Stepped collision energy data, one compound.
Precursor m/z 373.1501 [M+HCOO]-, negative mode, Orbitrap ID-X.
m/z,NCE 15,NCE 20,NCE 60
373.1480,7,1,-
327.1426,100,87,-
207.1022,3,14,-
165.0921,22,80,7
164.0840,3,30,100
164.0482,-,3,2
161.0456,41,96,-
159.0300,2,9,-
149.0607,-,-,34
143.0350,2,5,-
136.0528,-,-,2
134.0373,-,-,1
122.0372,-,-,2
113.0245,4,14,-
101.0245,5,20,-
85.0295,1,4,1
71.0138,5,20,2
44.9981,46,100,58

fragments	207.1022 C12H15O3-; 165.0921 C10H13O2-; 164.0840 C10H12O2-; 161.0456 C6H9O5-; 149.0607 C9H9O2-; 113.0245 C5H5O3-; 101.0245 C4H5O3-; 71.0138 C3H3O2-
formula	C16H24O7
class	Carbohydrates and carbohydrate conjugates
smiles	Cc1cc(O)c(C(C)C)cc1OC1OC(CO)C(O)C(O)C1O
name	Zataroside B
